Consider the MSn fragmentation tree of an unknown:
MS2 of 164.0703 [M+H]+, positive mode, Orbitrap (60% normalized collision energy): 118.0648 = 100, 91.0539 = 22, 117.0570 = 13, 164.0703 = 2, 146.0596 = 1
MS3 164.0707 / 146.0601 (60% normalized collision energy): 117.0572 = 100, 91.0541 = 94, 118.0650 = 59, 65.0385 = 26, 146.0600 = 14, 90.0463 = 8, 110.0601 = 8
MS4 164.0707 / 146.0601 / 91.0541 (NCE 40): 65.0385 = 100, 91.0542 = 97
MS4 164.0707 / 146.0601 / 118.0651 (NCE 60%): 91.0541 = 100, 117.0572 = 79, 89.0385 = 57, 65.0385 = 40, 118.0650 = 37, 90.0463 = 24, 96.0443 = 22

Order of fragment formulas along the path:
C9H10NO2+, minus H2O gives C9H8NO+, minus C2HNO gives C7H7+
C9H10NO2+, minus H2O gives C9H8NO+, minus CO gives C8H8N+
Q: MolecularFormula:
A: C9H9NO2
Q: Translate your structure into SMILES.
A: O=C(O)C1Cc2cccnc2C1
